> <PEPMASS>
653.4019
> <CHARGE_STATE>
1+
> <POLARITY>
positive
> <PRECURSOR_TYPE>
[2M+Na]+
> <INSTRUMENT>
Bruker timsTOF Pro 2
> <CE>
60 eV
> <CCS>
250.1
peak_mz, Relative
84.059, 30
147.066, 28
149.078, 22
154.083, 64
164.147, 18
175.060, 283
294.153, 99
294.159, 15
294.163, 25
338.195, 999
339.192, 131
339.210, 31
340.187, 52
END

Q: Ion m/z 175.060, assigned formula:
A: C6H8N4NaO+
Q: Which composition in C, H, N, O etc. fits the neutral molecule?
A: C17H25N5O
Q: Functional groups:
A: urea; benzene ring
Q: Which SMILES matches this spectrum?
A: Cc1ccccc1C(C)(C)CNC(=O)NC(C)c1nncn1C
